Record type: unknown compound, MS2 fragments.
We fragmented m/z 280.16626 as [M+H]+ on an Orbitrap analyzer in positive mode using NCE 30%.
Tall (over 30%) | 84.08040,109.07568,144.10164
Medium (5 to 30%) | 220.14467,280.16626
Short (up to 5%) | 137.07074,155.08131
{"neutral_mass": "279.1583", "fragments": "144.10164 C7H14NO2+, 109.07568 C6H9N2+, 84.08040 C5H10N+", "diagnostic_ions": "84.08040 = tetrahydropyridinium (piperidine type)", "formula": "C14H21N3O3", "smiles": "Cc1n[nH]c(C)c1CC(=O)N1CCCCC1CC(=O)O"}
